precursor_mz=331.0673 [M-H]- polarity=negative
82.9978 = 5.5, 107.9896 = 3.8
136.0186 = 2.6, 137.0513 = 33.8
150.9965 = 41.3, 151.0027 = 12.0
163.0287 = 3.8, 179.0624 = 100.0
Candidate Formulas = C16H19Cl2FO2 (-0.1 ppm), C15H13FN4O2S (+0.8 ppm), C7H12ClF3N8O2 (+6.6 ppm); 87 CHNOPSFCl formulas within 10 ppm
Formula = C15H13FN4O2S
Precursor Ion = C15H12FN4O2S-
Fragments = 179.0624 C9H8FN2O-; 150.9965 C6H3N2OS-; 137.0513 C7H6FN2-
Smiles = CC(=O)Nc1ccc(F)c(NCc2noc(-c3ccsc3)n2)c1
Instrument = Bruker timsTOF Pro 2
Collision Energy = stepped 20/40/60 eV
Ccs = 172.1
